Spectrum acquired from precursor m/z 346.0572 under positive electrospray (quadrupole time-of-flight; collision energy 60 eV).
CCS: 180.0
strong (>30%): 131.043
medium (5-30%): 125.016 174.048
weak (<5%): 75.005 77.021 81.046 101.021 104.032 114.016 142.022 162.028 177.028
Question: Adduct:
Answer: [M+H]+
Question: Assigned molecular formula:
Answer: C14H11ClF3N3O2
Question: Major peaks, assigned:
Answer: 162.028 C5H3F3N3+
Question: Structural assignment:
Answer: Cn1nc(C(F)(F)F)cc1C(=O)NC1COc2c(Cl)cccc21
